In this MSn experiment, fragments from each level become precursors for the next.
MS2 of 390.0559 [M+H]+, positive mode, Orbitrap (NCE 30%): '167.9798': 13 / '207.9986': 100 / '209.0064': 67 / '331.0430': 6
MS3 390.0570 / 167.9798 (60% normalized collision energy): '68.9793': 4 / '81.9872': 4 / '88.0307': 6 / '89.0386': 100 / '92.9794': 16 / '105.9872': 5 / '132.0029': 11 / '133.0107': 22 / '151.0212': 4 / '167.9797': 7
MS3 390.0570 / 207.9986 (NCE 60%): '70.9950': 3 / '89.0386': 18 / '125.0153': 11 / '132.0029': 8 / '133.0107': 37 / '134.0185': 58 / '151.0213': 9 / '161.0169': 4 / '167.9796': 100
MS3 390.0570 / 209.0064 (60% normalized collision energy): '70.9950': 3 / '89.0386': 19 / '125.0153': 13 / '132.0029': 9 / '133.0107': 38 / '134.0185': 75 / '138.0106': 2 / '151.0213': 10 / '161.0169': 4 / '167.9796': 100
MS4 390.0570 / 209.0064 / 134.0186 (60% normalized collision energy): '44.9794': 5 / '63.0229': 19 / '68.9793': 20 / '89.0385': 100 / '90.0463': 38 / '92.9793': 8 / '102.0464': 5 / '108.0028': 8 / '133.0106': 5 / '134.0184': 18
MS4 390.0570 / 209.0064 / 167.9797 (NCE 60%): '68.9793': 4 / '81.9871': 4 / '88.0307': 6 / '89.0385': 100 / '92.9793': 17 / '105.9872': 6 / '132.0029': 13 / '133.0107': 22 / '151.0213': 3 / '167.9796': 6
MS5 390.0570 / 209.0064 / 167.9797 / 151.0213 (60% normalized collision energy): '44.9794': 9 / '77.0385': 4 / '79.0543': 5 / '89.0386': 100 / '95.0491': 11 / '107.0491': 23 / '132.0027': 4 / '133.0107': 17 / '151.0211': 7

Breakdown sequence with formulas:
C19H17ClNO4S+, minus C9H10O4 gives C10H7ClNS+
{"formula": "C19H16ClNO4S", "smiles": "c1ccc(-c2csc(COc3ccc(OCC(=O)O)c(C)c3)n2)c(Cl)c1"}
